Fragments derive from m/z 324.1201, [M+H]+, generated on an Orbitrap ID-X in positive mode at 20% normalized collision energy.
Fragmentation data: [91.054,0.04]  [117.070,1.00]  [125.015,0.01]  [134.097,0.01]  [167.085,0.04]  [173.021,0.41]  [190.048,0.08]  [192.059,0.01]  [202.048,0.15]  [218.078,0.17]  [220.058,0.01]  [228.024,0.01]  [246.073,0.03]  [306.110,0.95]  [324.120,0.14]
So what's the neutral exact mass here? 323.1133. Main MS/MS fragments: 306.110 C17H15F3NO+, 173.021 C8H4F3O+, 117.070 C9H9+. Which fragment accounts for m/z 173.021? C8H4F3O+. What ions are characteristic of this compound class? 91.054 = benzyl/tropylium. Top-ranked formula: C17H16F3NO2. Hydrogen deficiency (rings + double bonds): 9. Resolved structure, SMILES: O=C(NCC(O)Cc1ccccc1)c1cccc(C(F)(F)F)c1.
